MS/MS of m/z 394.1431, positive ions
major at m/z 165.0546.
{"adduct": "[M+H]+", "formula": "C18H23N3O5S", "groups": "amide; sulfone; methoxy; benzene ring; piperidine; imidazole", "smiles": "COc1ccc(C(=O)N2CCC(S(=O)(=O)c3nccn3C)CC2)cc1OC", "instrument": "Orbitrap ID-X", "collision_energy": "30% (normalized)"}
